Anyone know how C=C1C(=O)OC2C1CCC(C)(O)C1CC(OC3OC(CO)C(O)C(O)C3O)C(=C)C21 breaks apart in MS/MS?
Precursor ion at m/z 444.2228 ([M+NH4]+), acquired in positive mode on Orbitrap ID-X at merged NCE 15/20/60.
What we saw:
# S [>30%]
229.1227 / 265.1436
# M [5-30%]
100.1120 / 143.0853 / 155.0852 / 168.0932 / 171.0805 / 183.1170 / 193.1010 / 201.1276 / 211.1121 / 247.1331
